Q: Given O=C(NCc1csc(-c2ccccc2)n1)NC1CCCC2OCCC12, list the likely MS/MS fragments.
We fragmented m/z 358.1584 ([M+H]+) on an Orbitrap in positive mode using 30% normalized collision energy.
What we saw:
```
{119.0729, 2} (C8H9N+)
{174.0371, 100} (C10H8NS+)
{191.0636, 47} (C10H11N2S+)
{217.0430, 12} (C11H9N2OS+)
```
